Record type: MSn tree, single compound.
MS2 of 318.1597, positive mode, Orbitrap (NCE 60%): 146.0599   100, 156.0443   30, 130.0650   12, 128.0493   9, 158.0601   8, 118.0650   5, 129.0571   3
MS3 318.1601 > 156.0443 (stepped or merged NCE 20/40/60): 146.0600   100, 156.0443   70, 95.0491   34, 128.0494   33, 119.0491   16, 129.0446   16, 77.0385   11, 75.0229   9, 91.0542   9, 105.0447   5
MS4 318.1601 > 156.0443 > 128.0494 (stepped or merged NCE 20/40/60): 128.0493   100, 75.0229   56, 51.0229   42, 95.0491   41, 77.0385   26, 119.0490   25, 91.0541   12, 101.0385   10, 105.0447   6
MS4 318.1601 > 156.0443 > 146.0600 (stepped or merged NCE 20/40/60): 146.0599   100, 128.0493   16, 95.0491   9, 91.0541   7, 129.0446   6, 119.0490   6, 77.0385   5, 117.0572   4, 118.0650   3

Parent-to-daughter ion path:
C20H20N3O+ -(C10H14N2)-> C10H6NO+ -(CO)-> C9H6N+
adduct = [M+H]+
formula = C20H19N3O
smiles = O=C(c1cncc2ccccc12)N1CCN(c2ccccc2)CC1
